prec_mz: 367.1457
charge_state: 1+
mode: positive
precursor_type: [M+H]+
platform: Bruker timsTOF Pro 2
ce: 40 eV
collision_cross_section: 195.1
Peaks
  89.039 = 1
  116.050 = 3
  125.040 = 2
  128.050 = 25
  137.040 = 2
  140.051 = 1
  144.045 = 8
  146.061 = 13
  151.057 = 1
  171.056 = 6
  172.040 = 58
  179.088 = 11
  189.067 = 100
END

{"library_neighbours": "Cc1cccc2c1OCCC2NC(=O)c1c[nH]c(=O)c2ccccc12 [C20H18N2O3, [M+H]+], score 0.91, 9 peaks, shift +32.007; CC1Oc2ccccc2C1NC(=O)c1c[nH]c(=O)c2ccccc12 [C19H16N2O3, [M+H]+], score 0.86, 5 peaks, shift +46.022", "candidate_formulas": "C13H21ClF2N6O2 (+0.5 ppm), C21H19FN2O3 (+1.2 ppm), C18H20F2N2O4 (-1.9 ppm), C14H24F2N4OS2 (+6.7 ppm); 99 CHNOPSFCl formulas within 10 ppm", "formula": "C21H19FN2O3", "fragments": "179.088 C11H12FO+; 172.040 C10H6NO2+; 144.045 C9H6NO+; 128.050 C9H6N+", "groups": "amide; benzene ring; pyridine; aryl fluoride", "smiles": "CC1(C)CC(NC(=O)c2c[nH]c(=O)c3ccccc23)c2ccc(F)cc2O1"}
